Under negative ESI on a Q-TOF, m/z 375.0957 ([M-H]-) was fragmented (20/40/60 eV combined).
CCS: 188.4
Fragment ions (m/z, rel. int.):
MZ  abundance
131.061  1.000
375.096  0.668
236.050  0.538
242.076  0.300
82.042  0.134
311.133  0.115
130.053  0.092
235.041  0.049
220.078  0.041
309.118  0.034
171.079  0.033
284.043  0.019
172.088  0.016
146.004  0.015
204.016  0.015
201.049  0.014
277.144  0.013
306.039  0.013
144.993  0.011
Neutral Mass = 376.1028
Precursor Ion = C17H19N4O2S2-
Fragments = 236.050 C10H10N3O2S-; 235.041 C10H9N3O2S-; 82.042 C3H4N3-
Formula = C17H20N4O2S2
Rdbe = 10
Groups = benzene ring, thiazole
Name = 4-benzyl-3-methyl-5-[(2-propyl-1,3-thiazol-4-yl)methanesulfonyl]-4H-1,2,4-triazole
Smiles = Cc1nnc(S(=O)(=O)Cc2csc(CCC)n2)n1Cc1ccccc1
